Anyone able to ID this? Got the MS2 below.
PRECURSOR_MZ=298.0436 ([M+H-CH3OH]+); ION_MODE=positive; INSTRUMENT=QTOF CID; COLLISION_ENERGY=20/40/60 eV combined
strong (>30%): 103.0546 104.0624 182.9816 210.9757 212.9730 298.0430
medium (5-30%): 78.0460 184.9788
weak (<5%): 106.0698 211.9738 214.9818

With [M+H-CH3OH]+ as the ion type, we get M = 298.0436 + 31.0189 = 329.0625.
The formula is C14H20BrNO3 (-0.4 ppm, RDBE 5).
Going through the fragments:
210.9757 C9H8BrO+, loss of C4H9NO
182.9816 C8H8Br+, loss of C5H9NO2
104.0624 C8H8+, loss of C5H9BrNO2
103.0546 C8H7+, loss of C5H10BrNO2
Proposed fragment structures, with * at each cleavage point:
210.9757 *C(=O)c1cc(C)cc(C)c1Br
182.9816 *c1cc(C)cc(C)c1Br
104.0624 *c1cc(C)cc(C)c1*
103.0546 *c1cc(C)cc(C)c1*
Solution: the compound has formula C14H20BrNO3 and SMILES C(C(O)COC)N(C)C(=O)c1cc(C)cc(C)c1Br.
